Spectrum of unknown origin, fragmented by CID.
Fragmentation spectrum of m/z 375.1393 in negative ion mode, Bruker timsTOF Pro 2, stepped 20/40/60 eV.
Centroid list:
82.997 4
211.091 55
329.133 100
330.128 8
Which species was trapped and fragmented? [M+HCOO]-
Q: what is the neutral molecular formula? C18H22N2O2S
Which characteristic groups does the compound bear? amide, benzene ring, thiophene
Assigned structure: CCCC(NC(=O)Cc1ccccc1)C(=O)NCc1cccs1
